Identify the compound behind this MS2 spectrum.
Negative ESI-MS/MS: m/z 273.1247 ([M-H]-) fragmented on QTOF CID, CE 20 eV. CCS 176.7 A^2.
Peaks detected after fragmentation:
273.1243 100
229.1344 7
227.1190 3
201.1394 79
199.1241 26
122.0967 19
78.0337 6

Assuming [M-H]-, what neutral mass results? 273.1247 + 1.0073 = 274.1320 Da.
Even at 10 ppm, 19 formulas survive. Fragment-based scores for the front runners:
C15H18N2O3 +0.9 ppm, 82%
C13H20F2N2S +1.6 ppm, 56%
C9H19N6O2P +4.6 ppm, 19%
C8H15FN8O2 +6.5 ppm, 19%
C13H15FN6 -8.2 ppm, 19%
A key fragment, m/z 229.1344, matches C14H17N2O- derived from C15H18N2O3 and has no counterpart in C13H20F2N2S.
Selected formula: C15H18N2O3 (error +0.9 ppm, RDBE 8).
Can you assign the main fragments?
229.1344 C14H17N2O-, loss of carbon dioxide (CO2)
227.1190 C14H15N2O-, loss of formic acid (or H2O + CO) (CH2O2)
201.1394 C13H17N2-, loss of C2O3
199.1241 C13H15N2-, loss of C2H2O3
122.0967 C8H12N-, loss of C7H5NO3
78.0337 C5H4N-, loss of C10H13NO3
Product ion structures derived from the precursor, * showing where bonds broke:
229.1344 *C1CC2CCCCC2N1C(=O)c1ccccn1
227.1190 *C1CC2CCCCC2N1C(=O)c1ccccn1
122.0967 *C1CC2CCCCC2N1*
78.0337 *c1ccccn1
Assigned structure O=C(O)C1CC2CCCCC2N1C(=O)c1ccccn1; molecular formula C15H18N2O3.
